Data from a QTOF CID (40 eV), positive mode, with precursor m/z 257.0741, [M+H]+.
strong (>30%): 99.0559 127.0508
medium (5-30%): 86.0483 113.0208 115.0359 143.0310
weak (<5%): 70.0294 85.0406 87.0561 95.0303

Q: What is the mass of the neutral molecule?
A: 256.0659
Q: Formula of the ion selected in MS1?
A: C11H11F2N2O3+
Q: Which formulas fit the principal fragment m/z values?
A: 143.0310 C7H5F2O+; 115.0359 C6H5F2+; 113.0208 C6H3F2+; 99.0559 C4H7N2O+; 86.0483 C3H6N2O+; 85.0406 C3H5N2O+; 70.0294 C3H4NO+
Q: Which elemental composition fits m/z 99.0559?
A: C4H7N2O+
Q: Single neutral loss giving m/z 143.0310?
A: C4H6N2O2
Q: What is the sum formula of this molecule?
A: C11H10F2N2O3
Q: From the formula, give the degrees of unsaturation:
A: 7
Q: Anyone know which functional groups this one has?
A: amide, urea, benzene ring, aryl fluoride
Q: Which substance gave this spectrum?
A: 1-[2-(2,4-difluorophenoxy)acetyl]imidazolidin-2-one
Q: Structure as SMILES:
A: O=C(COc1ccc(F)cc1F)N1CCNC1=O
